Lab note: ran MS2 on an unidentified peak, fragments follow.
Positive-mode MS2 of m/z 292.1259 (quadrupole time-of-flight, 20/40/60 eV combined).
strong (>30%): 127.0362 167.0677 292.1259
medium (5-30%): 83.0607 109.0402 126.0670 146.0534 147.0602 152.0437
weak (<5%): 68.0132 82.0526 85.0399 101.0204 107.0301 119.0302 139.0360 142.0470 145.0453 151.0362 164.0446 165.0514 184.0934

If [M+H]+ is correct, the neutral compound is 292.1259 - 1.0073 = 291.1186 Da.
How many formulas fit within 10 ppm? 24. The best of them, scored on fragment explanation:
C10H21N5OS2 -0.4 ppm, 93%
C15H15F2N3O +1.0 ppm, 97%
C10H13N9O2 -2.1 ppm, 90%
C9H17N5O6 +2.5 ppm, 90%
C12H16F3N3O2 -2.9 ppm, 92%
C15H15F2N3O explains m/z 145.0453 as C10H6F+, a fragment for which C10H21N5OS2 has no subformula.
Scoring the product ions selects C15H15F2N3O (mass error +1.0 ppm, RDBE 9).
Sub-formulas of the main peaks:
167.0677 C10H9F2+, loss of C5H7N3O
127.0362 C7H5F2+, loss of C8H11N3O
126.0670 C5H8N3O+, loss of C10H8F2
109.0402 C5H5N2O+, loss of C10H11F2N
83.0607 C4H7N2+, loss of C11H9F2NO
Possible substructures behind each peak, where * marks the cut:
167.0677 *C(c1cc(F)ccc1F)C1CC1
127.0362 *C(*)c1cc(F)ccc1F
126.0670 *NC(=O)c1cn[nH]c1C
109.0402 *C(=O)c1cn[nH]c1C
In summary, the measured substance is Cc1[nH]ncc1C(=O)NC(c1cc(F)ccc1F)C1CC1, of composition C15H15F2N3O.
Remember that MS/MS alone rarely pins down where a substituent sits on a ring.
